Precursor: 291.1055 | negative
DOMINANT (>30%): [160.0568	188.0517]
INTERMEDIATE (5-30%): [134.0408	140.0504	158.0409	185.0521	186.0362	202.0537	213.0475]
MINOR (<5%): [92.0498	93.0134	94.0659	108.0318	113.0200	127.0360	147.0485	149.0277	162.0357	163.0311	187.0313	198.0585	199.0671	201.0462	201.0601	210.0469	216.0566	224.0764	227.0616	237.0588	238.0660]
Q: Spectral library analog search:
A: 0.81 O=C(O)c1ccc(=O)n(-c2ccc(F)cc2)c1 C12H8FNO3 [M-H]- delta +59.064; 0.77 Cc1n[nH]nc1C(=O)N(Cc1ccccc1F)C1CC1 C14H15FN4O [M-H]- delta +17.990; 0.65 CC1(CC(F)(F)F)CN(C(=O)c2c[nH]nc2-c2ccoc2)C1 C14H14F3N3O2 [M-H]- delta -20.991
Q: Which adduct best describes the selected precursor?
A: [M-H]-
Q: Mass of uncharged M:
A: 292.1136
Q: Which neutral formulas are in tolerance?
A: C14H14F2N4O (-2.7 ppm), C13H22Cl2N2O (+6.4 ppm), C11H15F3N4O2 (-6.6 ppm), C11H18ClFN4O2 (+8.7 ppm); 30 CHNOPSFCl formulas within 10 ppm
Q: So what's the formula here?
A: C14H14F2N4O
Q: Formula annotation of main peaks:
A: 188.0517 C11H7FNO-; 160.0568 C10H7FN-; 140.0504 C10H6N-; 134.0408 C8H5FN-; 113.0200 C6H3F2-
Q: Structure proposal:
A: Cc1n[nH]nc1C(=O)N(Cc1ccc(F)cc1F)C1CC1
Q: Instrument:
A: Bruker timsTOF Pro 2
Q: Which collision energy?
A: 40 eV
Q: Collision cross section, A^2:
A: 166.1
